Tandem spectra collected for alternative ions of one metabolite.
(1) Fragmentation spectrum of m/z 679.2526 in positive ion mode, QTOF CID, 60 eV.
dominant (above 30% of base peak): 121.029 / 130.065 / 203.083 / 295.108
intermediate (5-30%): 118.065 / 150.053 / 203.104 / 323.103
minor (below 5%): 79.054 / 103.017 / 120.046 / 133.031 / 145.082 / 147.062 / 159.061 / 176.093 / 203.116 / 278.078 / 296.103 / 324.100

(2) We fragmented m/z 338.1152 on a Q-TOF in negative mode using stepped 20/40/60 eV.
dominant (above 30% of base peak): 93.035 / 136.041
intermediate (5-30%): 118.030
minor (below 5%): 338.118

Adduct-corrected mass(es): 339.1227 from 679.2526 as [2M+H]+, 339.1225 from 338.1152 as [M-H]-.
{"formula": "C18H17N3O4", "fragments": "from the [M-H]- precursor, 136.041 C7H6NO2-, 118.030 C7H4NO-, 93.035 C6H5O-", "smiles": "NC(=O)c1ccc(OCC(=O)N2c3ccccc3CC2C(N)=O)cc1"}
